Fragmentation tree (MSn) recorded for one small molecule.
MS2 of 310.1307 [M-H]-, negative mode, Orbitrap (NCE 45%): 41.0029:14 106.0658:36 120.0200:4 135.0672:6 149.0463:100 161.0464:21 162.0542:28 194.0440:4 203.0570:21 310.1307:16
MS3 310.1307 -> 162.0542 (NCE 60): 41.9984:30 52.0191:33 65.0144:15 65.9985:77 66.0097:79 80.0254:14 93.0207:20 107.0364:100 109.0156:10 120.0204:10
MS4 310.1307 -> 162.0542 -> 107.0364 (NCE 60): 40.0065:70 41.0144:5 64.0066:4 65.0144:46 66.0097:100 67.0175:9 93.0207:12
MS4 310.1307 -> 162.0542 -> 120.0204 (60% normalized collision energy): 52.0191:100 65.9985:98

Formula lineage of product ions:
C16H16N5O2- -(C9H10NO)-> C7H6N4O- -(C3H3O)-> C4H3N4-
C16H16N5O2- -(C9H10NO)-> C7H6N4O- -(C2H4N)-> C5H2N3O-
{"formula": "C16H17N5O2", "smiles": "Cc1ccc(NC(=O)CCc2c(C)nc3nc[nH]n3c2=O)cc1"}
